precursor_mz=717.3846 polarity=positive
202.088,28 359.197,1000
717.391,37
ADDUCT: [2M+H]+
FORMULA: C20H26N2O4
FRAGMENTS: 359.197 C20H27N2O4+
GROUPS: carboxylic acid; amide; lactam; benzene ring; piperidine
SMILES: O=C(O)CCC1CCCN(C(=O)Cc2ccc(N3CCCC3=O)cc2)C1
INSTRUMENT: Bruker timsTOF Pro 2
COLLISION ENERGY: 20 eV
CCS: 258.6
